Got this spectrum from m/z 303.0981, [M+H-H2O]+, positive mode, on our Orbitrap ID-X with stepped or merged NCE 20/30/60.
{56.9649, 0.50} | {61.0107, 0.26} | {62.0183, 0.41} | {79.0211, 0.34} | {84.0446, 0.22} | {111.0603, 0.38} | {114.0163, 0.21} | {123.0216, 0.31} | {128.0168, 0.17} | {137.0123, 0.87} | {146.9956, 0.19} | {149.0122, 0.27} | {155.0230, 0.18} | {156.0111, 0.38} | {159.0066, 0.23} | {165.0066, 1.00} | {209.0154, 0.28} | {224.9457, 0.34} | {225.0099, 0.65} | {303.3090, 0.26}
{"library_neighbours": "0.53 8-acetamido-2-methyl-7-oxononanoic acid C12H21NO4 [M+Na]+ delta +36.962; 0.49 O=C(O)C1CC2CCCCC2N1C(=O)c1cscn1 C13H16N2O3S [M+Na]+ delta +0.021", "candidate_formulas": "C8H22ClN4O5P (-0.8 ppm), C10H19F3N2O4S (-1.2 ppm), C13H18F2N2O3S (+2.4 ppm), C13H21FN2O2S2 (-4.6 ppm); 36 CHNOPSFCl formulas within 5 ppm", "formula": "C13H18F2N2O3S", "smiles": "COCc1ncc(C(=O)NCC2(O)CCC(F)(F)CC2)s1"}
